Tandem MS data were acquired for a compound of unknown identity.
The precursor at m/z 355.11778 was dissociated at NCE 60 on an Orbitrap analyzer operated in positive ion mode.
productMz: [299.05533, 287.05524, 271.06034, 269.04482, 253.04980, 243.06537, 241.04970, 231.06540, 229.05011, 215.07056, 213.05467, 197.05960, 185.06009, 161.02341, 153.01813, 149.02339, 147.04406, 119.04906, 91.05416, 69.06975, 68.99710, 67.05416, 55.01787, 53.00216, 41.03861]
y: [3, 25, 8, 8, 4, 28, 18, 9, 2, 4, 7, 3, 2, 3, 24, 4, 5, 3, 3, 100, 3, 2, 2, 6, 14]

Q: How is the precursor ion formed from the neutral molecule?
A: [M+H]+
Q: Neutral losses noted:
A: C5H8 (isoprene (C5H8)) to 287.05524
Q: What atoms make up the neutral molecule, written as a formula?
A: C20H18O6
Q: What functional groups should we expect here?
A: phenol; benzene ring; prenyl
Q: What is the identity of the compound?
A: Glycyrrhisoflavone
Q: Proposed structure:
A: CC(C)=CCc1cc(-c2coc3cc(O)cc(O)c3c2=O)cc(O)c1O
